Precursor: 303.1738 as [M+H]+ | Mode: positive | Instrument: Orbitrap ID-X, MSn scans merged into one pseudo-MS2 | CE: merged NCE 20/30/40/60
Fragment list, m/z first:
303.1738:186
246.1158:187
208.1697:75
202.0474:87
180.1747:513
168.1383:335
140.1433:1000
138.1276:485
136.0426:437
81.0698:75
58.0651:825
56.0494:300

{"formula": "C14H26N2O3S", "smiles": "CC(C)(NS(C)(=O)=O)C(=O)N1CCC2(CCCC2)CC1", "name": "N-(1-{8-azaspiro[4.5]decan-8-yl}-2-methyl-1-oxopropan-2-yl)methanesulfonamide"}
